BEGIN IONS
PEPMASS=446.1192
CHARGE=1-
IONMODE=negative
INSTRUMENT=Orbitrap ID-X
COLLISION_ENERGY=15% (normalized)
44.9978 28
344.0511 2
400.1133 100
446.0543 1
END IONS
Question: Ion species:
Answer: [M+HCOO]-
Question: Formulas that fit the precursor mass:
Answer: C20H20FN3O3S (+0.1 ppm), C18H22F2NO5P (+1.6 ppm), C16H29Cl2NO4S (+3.9 ppm); 79 CHNOPSFCl formulas within 5 ppm
Question: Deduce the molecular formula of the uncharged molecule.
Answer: C20H20FN3O3S
Question: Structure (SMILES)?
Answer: CC1(C)CC(NC(=O)CCc2nc(-c3cccs3)no2)c2ccc(F)cc2O1
